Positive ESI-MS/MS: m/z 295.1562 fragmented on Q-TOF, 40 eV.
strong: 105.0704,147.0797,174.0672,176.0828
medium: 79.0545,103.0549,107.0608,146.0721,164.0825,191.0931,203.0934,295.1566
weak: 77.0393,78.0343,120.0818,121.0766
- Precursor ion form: [M+H]+
- Composition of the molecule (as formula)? C17H18N4O
- Which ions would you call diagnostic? 77.0393 = phenyl
- Structure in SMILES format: Cc1nn(C)c2ncc(C(=O)NCCc3ccccc3)cc12
